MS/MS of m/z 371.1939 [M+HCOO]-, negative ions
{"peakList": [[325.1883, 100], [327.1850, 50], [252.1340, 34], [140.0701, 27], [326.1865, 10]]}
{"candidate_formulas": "C15H26N4O4 (+0.9 ppm), C15H27ClN6 (-8.8 ppm), C12H30N4O4S (-9.4 ppm); 25 CHNOPSFCl formulas within 10 ppm", "formula": "C15H26N4O4", "precursor_ion": "C16H27N4O6-", "smiles": "O=C1CN(CC(=O)N2CCCC(O)(CC(=O)NC)C2)CCN1C", "name": "2-{3-hydroxy-1-[2-(4-methyl-3-oxopiperazin-1-yl)acetyl]piperidin-3-yl}-N-methylacetamide", "instrument": "Bruker timsTOF Pro 2", "collision_energy": "stepped 20/40 eV", "ccs": "185.8"}
